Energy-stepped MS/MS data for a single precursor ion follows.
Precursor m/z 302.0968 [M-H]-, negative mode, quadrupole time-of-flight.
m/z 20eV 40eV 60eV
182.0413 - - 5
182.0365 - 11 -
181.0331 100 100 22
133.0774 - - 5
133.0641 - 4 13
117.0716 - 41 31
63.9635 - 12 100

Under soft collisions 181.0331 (C9H9O2S-) leads; under hard collisions 63.9635 (O2S-) leads.
Product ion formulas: 181.0331 C9H9O2S-; 117.0716 C9H9-; 63.9635 O2S-
Predicted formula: C15H17N3O2S
Suggested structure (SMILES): O=S(=O)(Cc1nc(C2CC2)n[nH]1)c1ccc2c(c1)CCC2
